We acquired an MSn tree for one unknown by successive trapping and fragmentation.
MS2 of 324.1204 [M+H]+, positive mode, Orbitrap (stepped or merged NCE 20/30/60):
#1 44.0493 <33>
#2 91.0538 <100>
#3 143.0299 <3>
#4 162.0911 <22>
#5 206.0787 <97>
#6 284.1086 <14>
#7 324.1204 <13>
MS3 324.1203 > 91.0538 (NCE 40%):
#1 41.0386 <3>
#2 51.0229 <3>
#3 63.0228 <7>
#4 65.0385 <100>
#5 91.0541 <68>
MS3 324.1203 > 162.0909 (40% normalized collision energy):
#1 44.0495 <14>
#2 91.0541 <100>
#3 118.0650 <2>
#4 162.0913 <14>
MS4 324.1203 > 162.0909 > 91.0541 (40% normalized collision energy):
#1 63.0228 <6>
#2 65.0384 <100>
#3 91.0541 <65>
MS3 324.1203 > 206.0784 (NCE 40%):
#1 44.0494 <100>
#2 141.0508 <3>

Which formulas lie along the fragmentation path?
C17H17F3NO2+ -(C10H10F3NO2)-> C7H7+
C17H17F3NO2+ -(C7H5F3O)-> C10H12NO+ -(C3H5NO)-> C7H7+
C17H17F3NO2+ -(C8H6O)-> C9H11F3NO+
Provide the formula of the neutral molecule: C17H16F3NO2. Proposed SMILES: O=C(Cc1ccccc1)NCCOc1cccc(C(F)(F)F)c1.
